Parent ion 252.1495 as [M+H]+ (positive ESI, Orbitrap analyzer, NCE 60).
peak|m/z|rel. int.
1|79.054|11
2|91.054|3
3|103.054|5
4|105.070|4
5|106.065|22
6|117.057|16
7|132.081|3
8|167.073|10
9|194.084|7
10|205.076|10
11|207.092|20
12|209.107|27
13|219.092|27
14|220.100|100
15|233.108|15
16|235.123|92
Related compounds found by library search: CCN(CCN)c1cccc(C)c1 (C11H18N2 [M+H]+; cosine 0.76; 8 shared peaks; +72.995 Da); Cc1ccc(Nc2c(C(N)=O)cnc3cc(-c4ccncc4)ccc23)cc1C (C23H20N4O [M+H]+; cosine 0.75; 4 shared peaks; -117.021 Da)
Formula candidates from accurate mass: C16H17N3 (-0.1 ppm), C6H15F2N9 (+1.5 ppm), C8H21N5O2S (+2.5 ppm), C13H18FN3O (-4.6 ppm)
Molecular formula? C16H17N3
Which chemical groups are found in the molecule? primary amine; benzene ring; imidazole
Record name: (R)-1-(7-METHYL-1-PHENYL-1H-BENZO[D]IMIDAZOL-2-YL)ETHANAMINE
Inferred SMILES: Cc1cccc2nc(C(C)N)n(-c3ccccc3)c12
